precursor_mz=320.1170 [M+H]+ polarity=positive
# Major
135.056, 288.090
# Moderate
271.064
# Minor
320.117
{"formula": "C16H18ClN3O2", "precursor_ion": "C16H19ClN3O2+", "neutral_losses": "CH4O (methanol) to 288.090", "groups": "amide; methoxy; benzene ring; pyrazole; aryl chloride", "smiles": "COC(CNC(=O)c1n[nH]c2c1CCC2)c1cccc(Cl)c1", "instrument": "Bruker timsTOF Pro 2", "collision_energy": "20 eV", "ccs": "176.3"}
